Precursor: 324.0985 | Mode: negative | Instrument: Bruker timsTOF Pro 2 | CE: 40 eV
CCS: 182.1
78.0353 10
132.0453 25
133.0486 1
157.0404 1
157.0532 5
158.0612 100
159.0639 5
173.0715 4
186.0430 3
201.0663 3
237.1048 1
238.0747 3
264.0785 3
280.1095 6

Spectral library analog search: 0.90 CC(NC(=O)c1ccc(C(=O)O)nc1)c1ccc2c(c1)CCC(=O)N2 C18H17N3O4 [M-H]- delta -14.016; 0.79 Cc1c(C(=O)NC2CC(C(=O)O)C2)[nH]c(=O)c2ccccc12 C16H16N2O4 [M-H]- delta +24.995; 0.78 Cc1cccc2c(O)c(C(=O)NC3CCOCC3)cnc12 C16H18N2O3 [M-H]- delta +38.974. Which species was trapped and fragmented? [M-H]-. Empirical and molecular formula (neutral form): C17H15N3O4. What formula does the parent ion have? C17H14N3O4-. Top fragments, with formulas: 158.0612 C10H8NO-, 132.0453 C8H6NO-, 78.0353 C5H4N-. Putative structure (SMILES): CC(NC(=O)c1ccc(C(=O)O)nc1)c1ccc2c(c1)CC(=O)N2.
